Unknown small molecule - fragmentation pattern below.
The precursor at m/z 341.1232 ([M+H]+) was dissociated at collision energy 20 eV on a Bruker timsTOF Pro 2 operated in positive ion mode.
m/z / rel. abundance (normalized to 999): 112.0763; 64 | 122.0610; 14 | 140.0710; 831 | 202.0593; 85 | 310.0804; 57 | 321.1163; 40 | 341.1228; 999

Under [M+H]+, neutral M equals 341.1232 - 1.0073 = 340.1159 Da.
Accurate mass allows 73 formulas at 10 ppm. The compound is C15H15F3N4O2 (+3.6 ppm, 9 rings plus double bonds).
Explaining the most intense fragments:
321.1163 C15H15F2N4O2+, loss of hydrogen fluoride (FH)
310.0804 C14H11F3N3O2+, loss of methylamine (CH5N)
202.0593 C8H7F3N3+, loss of C7H9NO2
140.0710 C7H10NO2+, loss of C8H6F3N3
112.0763 C6H10NO+, loss of C9H6F3N3O
Solution: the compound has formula C15H15F3N4O2 and SMILES c1(NC(=O)C2CCN(C)C(=O)C2)cc(C(F)(F)F)c2cn[nH]c2c1.
